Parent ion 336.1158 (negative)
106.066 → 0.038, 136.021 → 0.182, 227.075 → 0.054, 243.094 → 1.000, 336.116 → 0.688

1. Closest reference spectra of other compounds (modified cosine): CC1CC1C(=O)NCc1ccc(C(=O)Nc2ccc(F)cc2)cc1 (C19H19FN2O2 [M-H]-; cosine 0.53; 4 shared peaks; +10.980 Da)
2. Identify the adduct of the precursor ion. [M-H]-
3. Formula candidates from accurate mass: C19H16FN3O2 (+1.3 ppm), C13H22Cl2FN5 (-1.6 ppm), C9H20ClN9OS (+9.1 ppm); 58 CHNOPSFCl formulas within 10 ppm
4. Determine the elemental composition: C19H16FN3O2
5. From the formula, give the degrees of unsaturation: 13
6. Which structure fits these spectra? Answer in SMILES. c1cc(NC(=O)c2ccc(CNC(=O)c3ccc[nH]3)cc2)ccc1F
7. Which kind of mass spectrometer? Bruker timsTOF Pro 2
8. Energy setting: stepped 20/40/60 eV
9. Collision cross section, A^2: 191.2
